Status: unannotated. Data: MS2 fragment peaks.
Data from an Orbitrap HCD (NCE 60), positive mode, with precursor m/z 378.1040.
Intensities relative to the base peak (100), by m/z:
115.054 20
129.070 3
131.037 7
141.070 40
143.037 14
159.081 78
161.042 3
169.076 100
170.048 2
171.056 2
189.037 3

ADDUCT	[M+H]+
FORMULA	C18H20ClN3O2S
SMILES	Cc1ccc2cc(S(=O)(=O)NCCn3nc(C)c(Cl)c3C)ccc2c1
